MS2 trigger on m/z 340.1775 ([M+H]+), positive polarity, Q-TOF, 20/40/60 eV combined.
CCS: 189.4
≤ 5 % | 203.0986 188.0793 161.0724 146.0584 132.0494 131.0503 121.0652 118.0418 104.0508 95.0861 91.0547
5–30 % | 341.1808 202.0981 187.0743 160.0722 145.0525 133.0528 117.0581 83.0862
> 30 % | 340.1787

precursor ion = C18H22N5O2+
fragments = 91.0547 C7H7+, 83.0862 C6H11+
formula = C18H21N5O2
groups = methoxy; benzene ring
smiles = c1(OC)ccccc1-c1cn(Cc2noc(C3CCCCC3)n2)nn1
name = 5-cyclohexyl-3-{[4-(2-methoxyphenyl)-1H-1,2,3-triazol-1-yl]methyl}-1,2,4-oxadiazole
